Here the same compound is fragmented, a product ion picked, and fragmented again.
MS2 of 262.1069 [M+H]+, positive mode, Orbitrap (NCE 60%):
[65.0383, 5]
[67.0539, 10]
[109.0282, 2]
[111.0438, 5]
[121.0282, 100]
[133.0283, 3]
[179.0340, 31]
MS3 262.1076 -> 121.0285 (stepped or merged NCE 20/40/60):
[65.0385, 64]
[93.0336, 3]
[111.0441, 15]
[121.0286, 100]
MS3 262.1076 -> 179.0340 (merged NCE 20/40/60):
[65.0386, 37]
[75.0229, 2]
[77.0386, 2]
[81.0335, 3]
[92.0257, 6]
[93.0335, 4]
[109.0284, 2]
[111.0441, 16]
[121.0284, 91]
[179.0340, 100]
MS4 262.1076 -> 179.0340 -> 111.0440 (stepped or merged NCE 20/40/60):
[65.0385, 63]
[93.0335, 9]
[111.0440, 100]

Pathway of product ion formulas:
C14H16NO4+ -(C7H11NO2)-> C7H5O2+
C14H16NO4+ -(C5H9N)-> C9H7O4+
Provide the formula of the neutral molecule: C14H15NO4. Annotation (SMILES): O=C(O)COc1ccc(C(=O)N2CC=CCC2)cc1.
